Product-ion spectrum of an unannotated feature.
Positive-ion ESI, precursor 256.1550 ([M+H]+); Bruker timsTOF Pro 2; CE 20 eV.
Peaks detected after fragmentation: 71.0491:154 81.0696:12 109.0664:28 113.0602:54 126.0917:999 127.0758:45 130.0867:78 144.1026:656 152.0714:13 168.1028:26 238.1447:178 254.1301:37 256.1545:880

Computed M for [M+H]+: 256.1550 - 1.0073 = 255.1477
Accurate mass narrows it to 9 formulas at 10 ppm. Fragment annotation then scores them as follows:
C13H21NO4 +2.6 ppm, 97%
C11H23F2NOS +3.5 ppm, 15%
C7H22N5O3P +6.7 ppm, 48%
C11H18FN5O -7.1 ppm, 51%
m/z 144.1026: C7H14NO2+ (C13H21NO4); unassigned (C11H18FN5O).
The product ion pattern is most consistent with C13H21NO4 (mass error +2.6 ppm, RDBE 4).
What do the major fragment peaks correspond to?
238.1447 C13H20NO3+, loss of water (H2O)
144.1026 C7H14NO2+, loss of C6H8O2
130.0867 C6H12NO2+, loss of C7H10O2
127.0758 C7H11O2+, loss of C6H11NO2
126.0917 C7H12NO+, loss of C6H10O3
113.0602 C6H9O2+, loss of C7H13NO2
71.0491 C4H7O+, loss of C9H15NO3
Compound: 4-{2-[(2R)-oxolan-2-yl]acetamido}cyclohexane-1-carboxylic acid. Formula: C13H21NO4. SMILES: O=C(CC1CCCO1)NC1CCC(C(=O)O)CC1.
